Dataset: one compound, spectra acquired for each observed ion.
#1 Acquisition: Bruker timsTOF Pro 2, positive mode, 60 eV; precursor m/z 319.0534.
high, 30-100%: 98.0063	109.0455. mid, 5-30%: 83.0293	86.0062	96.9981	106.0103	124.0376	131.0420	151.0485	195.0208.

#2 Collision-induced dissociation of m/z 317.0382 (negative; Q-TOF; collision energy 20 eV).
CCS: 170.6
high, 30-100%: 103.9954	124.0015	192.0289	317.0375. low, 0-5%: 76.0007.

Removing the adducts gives 318.0461 from 319.0534 as [M+H]+, 318.0455 from 317.0382 as [M-H]-.
Question: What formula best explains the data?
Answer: C13H10F4N2OS
Question: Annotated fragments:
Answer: from the [M-H]- precursor, 192.0289 C10H7FNS-, 124.0015 C3HF3NO-, 103.9954 C3F2NO-
Question: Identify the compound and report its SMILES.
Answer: O=C(NCC(F)(F)F)c1cnc(Cc2ccc(F)cc2)s1
